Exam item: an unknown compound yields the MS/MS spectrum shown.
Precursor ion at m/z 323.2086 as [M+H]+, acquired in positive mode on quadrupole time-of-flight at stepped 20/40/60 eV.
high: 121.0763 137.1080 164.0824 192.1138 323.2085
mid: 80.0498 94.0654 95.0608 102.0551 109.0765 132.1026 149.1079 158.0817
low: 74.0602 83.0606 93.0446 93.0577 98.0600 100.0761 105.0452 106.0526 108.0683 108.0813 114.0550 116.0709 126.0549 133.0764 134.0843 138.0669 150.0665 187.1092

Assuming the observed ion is [M+H]+, M is 323.2086 - 1.0073 = 322.2013 Da.
Got 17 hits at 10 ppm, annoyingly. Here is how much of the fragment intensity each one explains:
C16H26N4O3 +2.6 ppm, 98%
C14H23FN8 -5.1 ppm, 65%
C10H27N8O2P +5.8 ppm, 47%
C9H23FN10O2 +7.4 ppm, 63%
C21H26N2O -9.9 ppm, 65%
Alternative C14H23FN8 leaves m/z 132.1026 unexplained; C16H26N4O3 annotates it as C6H14NO2+.
C16H26N4O3 accounts for the largest share of fragment intensity and is selected (+2.6 ppm, RDBE 6).
Given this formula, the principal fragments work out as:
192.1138 C10H14N3O+, loss of C6H13NO2
164.0824 C8H10N3O+, loss of C8H17NO2
158.0817 C7H12NO3+, loss of C9H15N3
149.1079 C9H13N2+, loss of C7H14N2O3
137.1080 C8H13N2+, loss of C8H14N2O3
132.1026 C6H14NO2+, loss of C10H13N3O
121.0763 C7H9N2+, loss of C9H18N2O3
109.0765 C6H9N2+, loss of C10H18N2O3
95.0608 C5H7N2+, loss of C11H20N2O3
The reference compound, COCC1CN(C(=O)NCc2c(C3CCC3)cnn2C)CCO1, has the formula C16H26N4O3.
